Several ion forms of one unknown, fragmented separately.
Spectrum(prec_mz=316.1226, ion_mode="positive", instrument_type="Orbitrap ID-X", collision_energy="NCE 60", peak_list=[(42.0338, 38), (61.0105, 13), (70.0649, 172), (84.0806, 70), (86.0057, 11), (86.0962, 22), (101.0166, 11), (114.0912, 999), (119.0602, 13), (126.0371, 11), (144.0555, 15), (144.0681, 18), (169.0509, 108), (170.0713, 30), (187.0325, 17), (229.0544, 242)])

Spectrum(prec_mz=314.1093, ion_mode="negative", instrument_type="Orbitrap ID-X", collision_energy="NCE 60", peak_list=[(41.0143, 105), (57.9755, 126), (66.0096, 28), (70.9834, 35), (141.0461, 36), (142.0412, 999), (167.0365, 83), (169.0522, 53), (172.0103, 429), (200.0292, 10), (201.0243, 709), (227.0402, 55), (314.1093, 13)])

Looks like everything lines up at 315.1153 from 316.1226 as [M+H]+, 315.1166 from 314.1093 as [M-H]- neutral.
1. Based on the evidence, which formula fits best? C15H17N5OS
2. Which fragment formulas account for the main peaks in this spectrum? from the [M+H]+ precursor, 229.0544 C11H9N4S+, 169.0509 C9H5N4+, 114.0912 C6H12NO+, 84.0806 C5H10N+, 70.0649 C4H8N+
3. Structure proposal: c1ccc2c(c1)[nH]c1nc(SCCN3CCOCC3)nnc12
4. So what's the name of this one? 3-[(2-morpholin-4-ylethyl)thio]-5H-[1,2,4]triazino[5,6-b]indole
